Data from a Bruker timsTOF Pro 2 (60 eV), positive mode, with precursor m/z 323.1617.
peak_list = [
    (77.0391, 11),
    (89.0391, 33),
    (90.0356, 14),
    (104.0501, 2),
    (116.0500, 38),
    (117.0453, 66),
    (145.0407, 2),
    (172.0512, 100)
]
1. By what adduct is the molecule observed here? [M+H]+
2. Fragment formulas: 172.0512 C9H6N3O+; 117.0453 C7H5N2+; 116.0500 C8H6N+; 90.0356 C6H4N+; 77.0391 C6H5+
3. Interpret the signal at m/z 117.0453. C7H5N2+
4. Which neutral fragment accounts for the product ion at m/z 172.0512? C8H13N3
5. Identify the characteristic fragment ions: 77.0391 = phenyl
6. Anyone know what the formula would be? C17H18N6O
7. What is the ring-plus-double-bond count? 12
8. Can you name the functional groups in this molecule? amide, benzene ring, pyrrolidine, pyrazole
9. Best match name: 4-[3-(4-methyl-1H-pyrazol-1-yl)pyrrolidine-1-carbonyl]-2-phenyl-2H-1,2,3-triazole
10. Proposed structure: Cc1cnn(C2CCN(C(=O)c3cnn(-c4ccccc4)n3)C2)c1
